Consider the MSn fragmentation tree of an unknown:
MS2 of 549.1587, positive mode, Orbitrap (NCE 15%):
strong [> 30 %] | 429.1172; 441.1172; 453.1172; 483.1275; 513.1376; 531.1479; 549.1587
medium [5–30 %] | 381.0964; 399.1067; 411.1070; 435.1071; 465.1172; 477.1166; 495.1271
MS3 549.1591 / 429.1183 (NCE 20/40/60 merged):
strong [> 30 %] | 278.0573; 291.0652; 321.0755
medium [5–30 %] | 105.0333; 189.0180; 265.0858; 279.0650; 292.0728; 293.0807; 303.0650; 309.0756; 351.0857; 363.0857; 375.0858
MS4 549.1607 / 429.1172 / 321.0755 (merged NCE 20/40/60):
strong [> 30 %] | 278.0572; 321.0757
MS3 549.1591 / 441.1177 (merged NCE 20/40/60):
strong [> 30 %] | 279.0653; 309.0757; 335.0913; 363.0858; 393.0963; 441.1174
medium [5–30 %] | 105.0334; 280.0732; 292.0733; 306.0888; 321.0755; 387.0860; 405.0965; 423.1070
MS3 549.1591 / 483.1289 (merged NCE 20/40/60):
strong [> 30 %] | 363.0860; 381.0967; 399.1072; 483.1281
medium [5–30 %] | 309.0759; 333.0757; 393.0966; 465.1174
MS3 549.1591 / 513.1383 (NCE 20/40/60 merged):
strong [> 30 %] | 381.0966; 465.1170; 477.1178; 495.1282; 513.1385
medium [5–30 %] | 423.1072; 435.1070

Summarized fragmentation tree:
C26H29O13+, minus C4H8O4 gives C22H21O9+, minus C3H8O4 gives C19H13O5+
C26H29O13+, minus C3H8O4 gives C23H21O9+
C26H29O13+, minus CH6O3 gives C25H23O10+
C26H29O13+, minus H4O2 gives C26H25O11+
Q: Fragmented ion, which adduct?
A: [M+H]+
Q: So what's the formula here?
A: C26H28O13
Q: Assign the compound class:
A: Flavonoid glycosides
Q: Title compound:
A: Chrysin 6-C-glucoside 8-C-arabinoside
Q: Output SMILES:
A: O=c1cc(-c2ccccc2)oc2c(C3OCC(O)C(O)C3O)c(O)c(C3OC(CO)C(O)C(O)C3O)c(O)c12
